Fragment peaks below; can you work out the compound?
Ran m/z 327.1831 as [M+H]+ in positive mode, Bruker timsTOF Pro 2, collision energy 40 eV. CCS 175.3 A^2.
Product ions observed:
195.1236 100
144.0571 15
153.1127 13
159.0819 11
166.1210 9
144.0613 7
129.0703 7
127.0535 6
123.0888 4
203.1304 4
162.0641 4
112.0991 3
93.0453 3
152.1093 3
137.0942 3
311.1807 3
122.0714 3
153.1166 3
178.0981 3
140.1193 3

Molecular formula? C18H22N4O2. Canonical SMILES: C(=O)(NCc1cccc(C)c1)Nc1cccnc1N1CCOCC1.
